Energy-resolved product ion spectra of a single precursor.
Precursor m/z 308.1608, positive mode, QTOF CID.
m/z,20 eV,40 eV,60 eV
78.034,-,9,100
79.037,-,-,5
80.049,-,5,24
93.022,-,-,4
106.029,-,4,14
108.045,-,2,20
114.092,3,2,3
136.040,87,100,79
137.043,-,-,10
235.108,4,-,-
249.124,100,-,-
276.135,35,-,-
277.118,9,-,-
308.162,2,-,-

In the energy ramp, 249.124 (C13H17N2O3+) starts as the base peak and 78.034 (C5H4N+) ends as it.
So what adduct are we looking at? [M+H]+. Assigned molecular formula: C15H21N3O4. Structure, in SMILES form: c1(OC)ncccc1C(=O)N1CCCC1(COC)C(=O)NC.
